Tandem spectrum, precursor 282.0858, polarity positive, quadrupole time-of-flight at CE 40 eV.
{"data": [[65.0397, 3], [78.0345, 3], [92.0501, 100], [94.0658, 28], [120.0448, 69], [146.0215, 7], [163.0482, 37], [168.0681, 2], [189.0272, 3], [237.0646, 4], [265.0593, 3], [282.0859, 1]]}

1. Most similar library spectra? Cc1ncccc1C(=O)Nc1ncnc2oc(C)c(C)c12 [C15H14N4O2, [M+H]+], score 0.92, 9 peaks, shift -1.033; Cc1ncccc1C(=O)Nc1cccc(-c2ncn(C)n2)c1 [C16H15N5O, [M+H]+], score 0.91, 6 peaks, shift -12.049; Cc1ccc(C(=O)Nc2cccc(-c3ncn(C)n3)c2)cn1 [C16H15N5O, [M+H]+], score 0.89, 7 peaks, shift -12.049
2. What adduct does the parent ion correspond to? [M+H]+
3. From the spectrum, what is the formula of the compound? C13H10F3N3O
4. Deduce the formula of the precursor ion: C13H11F3N3O+
5. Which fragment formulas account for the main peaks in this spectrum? 163.0482 C6H6F3N2+; 146.0215 C6H3F3N+; 120.0448 C7H6NO+
6. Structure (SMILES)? Cc1ncccc1C(=O)Nc1cc(C(F)(F)F)ccn1
7. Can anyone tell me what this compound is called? 2-methyl-N-[4-(trifluoromethyl)pyridin-2-yl]pyridine-3-carboxamide
